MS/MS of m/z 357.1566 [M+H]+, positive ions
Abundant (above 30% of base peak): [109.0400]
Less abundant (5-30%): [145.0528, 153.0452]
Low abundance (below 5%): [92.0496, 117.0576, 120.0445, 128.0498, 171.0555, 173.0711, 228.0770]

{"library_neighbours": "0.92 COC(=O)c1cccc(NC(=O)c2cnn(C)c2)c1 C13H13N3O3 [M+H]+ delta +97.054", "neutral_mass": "356.1485", "formula": "C18H20N4O4", "groups": "carboxylic acid, amide, benzene ring, piperidine, pyrazole", "smiles": "Cn1cc(C(=O)Nc2cccc(C(=O)N3CCCCC3C(=O)O)c2)cn1", "instrument": "Bruker timsTOF Pro 2", "collision_energy": "60 eV", "ccs": "189.4"}
